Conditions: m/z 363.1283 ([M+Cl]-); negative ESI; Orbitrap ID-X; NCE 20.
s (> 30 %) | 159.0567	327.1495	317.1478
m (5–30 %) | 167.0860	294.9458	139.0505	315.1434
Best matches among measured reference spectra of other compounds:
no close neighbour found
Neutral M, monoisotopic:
328.1587
Elemental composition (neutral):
C19H21FN2O2
Annotate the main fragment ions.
167.0860 C13H11-
Structure, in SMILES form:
CC(NC(=O)C(c1ccccc1)c1ccccc1)C(=O)NCCF
